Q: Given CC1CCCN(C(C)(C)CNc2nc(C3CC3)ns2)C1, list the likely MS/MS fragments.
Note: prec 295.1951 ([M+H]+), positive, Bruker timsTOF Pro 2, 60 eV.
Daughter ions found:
67.0419 <0.05> "C4H5N+"
68.0499 <0.34> "C4H6N+"
70.0655 <0.23> "C4H8N+"
80.0495 <0.14> "C5H6N+"
81.0448 <0.08>
82.0523 <0.08> "C4H6N2+"
83.0856 <0.15> "C6H11+"
85.0106 <0.10>
87.0265 <0.30>
95.0605 <0.15>
96.0676 <0.12> "C5H8N2+"
97.0761 <0.11> "C5H9N2+"
98.0969 <0.12> "C6H12N+"
100.0218 <1.00>
100.1125 <0.73> "C6H14N+"
102.0378 <0.16>
124.1125 <0.26> "C8H14N+"
129.0481 <0.13>
140.1425 <0.05> "C9H18N+"
154.1595 <0.15> "C10H20N+"
Collision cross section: 168.8
